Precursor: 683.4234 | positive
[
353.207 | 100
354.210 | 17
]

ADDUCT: [2M+Na]+
FORMULA: C17H26N6O
PRECURSOR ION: C34H52N12NaO2+
FRAGMENTS: 353.207 C17H26N6NaO+
INSTRUMENT: Bruker timsTOF Pro 2
COLLISION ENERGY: 20 eV
CCS: 277.7
